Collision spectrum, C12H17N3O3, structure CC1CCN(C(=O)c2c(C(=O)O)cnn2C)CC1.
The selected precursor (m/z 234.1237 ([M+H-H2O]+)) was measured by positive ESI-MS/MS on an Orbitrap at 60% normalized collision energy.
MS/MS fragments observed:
over 30%: m/z 109.039 [C5H5N2O+]; 137.034 [C6H5N2O2+]
5 to 30%: m/z 42.034 [C2H4N+]; 53.038 [C4H5+]; 82.028 [C4H4NO+]
up to 5%: m/z 54.034 [C3H4N+]; 55.054 [C4H7+]; 68.013 [C3H2NO+]
